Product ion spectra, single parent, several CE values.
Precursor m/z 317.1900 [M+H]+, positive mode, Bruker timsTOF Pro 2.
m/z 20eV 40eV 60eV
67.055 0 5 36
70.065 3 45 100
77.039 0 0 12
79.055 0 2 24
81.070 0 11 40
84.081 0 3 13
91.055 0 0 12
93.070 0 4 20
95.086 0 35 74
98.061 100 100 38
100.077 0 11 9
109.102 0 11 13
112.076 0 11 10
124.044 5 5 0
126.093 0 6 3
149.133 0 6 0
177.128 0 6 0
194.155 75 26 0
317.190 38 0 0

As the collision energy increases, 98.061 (C5H8NO+) gives way to 70.065 (C4H8N+) as the dominant ion.
Fragment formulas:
194.155 C12H20NO+; 112.076 C6H10NO+; 109.102 C8H13+; 100.077 C5H10NO+; 98.061 C5H8NO+; 95.086 C7H11+; 93.070 C7H9+; 91.055 C7H7+
What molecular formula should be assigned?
C15H28N2O3S
What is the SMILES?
CS(=O)(=O)CCNC(=O)N1CCCC1CC1CCCCC1
